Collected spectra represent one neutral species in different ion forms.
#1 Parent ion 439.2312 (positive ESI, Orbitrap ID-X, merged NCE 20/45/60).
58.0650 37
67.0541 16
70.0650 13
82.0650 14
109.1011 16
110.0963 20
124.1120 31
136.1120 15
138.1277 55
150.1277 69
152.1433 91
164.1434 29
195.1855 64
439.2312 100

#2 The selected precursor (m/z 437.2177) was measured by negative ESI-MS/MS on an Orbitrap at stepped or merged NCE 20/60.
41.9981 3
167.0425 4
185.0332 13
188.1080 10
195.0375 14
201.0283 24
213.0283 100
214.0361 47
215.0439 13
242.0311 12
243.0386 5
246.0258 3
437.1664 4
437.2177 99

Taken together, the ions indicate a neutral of 438.2239 from 439.2312 as [M+H]+; 438.2250 from 437.2177 as [M-H]-.
{"formula": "C22H29F3N4O2", "fragments": "from the [M-H]- precursor, 215.0439 C9H6F3N2O-, 214.0361 C9H5F3N2O-, 213.0283 C9H4F3N2O-, 201.0283 C8H4F3N2O-, 195.0375 C9H5F2N2O-", "smiles": "CC(C(=O)N1CC(=O)Nc2cc(C(F)(F)F)ccc21)N1CCCC2(CCN(C)CC2)C1"}
